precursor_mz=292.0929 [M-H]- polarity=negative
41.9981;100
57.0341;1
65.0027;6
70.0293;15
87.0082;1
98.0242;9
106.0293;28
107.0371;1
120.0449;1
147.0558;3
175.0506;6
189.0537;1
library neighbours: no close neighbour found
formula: C13H15N3O5
precursor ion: C13H14N3O5-
fragments: 175.0506 C9H7N2O2-, 98.0242 C4H4NO2-, 70.0293 C3H4NO-, 65.0027 C4HO-, 41.9981 CNO-
smiles: Cc1cc(C(=O)NCC(C)(O)C(=O)O)c2c(C)noc2n1
instrument: Orbitrap ID-X
collision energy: NCE 60
